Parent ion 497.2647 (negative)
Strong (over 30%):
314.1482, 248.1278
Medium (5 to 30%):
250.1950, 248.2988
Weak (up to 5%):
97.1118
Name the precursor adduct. [2M-H]-
So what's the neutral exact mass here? 249.1365
Top-ranked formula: C14H19NO3
Determine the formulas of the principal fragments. 248.1278 C14H18NO3-
Which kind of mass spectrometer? Bruker timsTOF Pro 2
Which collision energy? 20 eV
CCS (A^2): 219.9
